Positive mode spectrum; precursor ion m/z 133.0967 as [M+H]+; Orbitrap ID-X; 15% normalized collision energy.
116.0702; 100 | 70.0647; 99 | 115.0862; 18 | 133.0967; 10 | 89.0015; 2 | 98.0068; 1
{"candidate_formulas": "C5H12N2O2 (-3.4 ppm)", "formula": "C5H12N2O2", "class": "Carboxylic acids and derivatives / Amino acids, peptides, and analogues", "name": "L-ornithine", "smiles": "NCCCC(N)C(=O)O", "reported_from": "Caenorhabditis elegans, Homo sapiens, Saccharomyces cerevisiae, among others"}
